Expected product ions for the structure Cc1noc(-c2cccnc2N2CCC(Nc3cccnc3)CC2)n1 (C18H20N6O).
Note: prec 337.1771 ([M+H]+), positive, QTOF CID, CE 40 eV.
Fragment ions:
MAJOR [>30%]: 189.078 [C9H9N4O+] | MODERATE [5-30%]: 106.053 [C6H6N2+] 133.040 160.100 [C10H12N2+] 215.094 [C11H11N4O+] 243.124 [C13H15N4O+] | MINOR [<5%]: 132.056 [C7H6N3+] 132.068 [C8H8N2+] 148.052 [C7H6N3O+] 159.056 160.051 [C8H6N3O+] 174.067 [C9H8N3O+]
